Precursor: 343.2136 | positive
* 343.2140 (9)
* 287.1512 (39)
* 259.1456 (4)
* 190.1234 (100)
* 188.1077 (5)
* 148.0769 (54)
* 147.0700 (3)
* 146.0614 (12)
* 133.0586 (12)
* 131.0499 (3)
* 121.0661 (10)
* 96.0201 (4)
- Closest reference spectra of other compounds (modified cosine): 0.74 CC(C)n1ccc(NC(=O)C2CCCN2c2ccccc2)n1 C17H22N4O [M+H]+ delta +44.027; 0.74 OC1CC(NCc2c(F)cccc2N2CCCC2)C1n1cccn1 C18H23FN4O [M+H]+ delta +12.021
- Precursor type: [M+H]+
- Formulas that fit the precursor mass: C19H26N4O2 (+2.2 ppm), C16H30ClF3N2 (+4.0 ppm), C12H31N4O5P (+9.1 ppm); 33 CHNOPSFCl formulas within 10 ppm
- Neutral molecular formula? C19H26N4O2
- What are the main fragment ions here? 287.1512 C15H19N4O2+; 190.1234 C12H16NO+; 148.0769 C9H10NO+
- Structure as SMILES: CCCOc1ccc2c(c1)CCN(C(=O)c1cn(C(C)(C)C)nn1)C2
- Which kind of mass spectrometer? Bruker timsTOF Pro 2
- Collision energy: stepped 20/40/60 eV
- CCS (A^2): 193.9
